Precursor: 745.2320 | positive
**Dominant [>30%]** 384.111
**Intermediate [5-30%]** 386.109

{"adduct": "[2M+Na]+", "formula": "C16H19N5O3S", "precursor_ion": "C32H38N10NaO6S2+", "instrument": "Bruker timsTOF Pro 2", "collision_energy": "20/40/60 eV combined", "ccs": "254.4"}
